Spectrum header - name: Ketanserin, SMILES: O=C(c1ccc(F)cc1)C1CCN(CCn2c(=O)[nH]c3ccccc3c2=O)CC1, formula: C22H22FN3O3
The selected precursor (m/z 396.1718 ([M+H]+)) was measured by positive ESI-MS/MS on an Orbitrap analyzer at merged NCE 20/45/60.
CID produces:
	{"mz": 145.040, "int": 2}
	{"mz": 146.024, "int": 81}
	{"mz": 189.066, "int": 100}
	{"mz": 208.114, "int": 3}
	{"mz": 396.173, "int": 13}
